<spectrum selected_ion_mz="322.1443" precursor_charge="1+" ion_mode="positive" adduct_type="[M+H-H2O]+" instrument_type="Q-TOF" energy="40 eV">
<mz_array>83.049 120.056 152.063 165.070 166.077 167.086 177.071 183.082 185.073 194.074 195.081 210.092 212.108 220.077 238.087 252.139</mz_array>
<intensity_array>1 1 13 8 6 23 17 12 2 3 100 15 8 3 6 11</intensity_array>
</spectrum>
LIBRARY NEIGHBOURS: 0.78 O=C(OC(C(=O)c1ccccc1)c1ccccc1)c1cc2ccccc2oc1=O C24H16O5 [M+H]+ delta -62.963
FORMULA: C20H21NO4
FRAGMENTS: 252.139 C17H18NO+, 210.092 C14H12NO+, 195.081 C14H11O+, 183.082 C13H11O+, 177.071 C14H9+, 167.086 C13H11+, 165.070 C13H9+, 152.063 C12H8+
NAME: 3-{[3-(2,3-dihydro-1-benzofuran-5-yl)phenyl]carbamoyl}-2,2-dimethylpropanoic acid
SMILES: CC(C)(CC(=O)Nc1cccc(-c2ccc3c(c2)CCO3)c1)C(=O)O
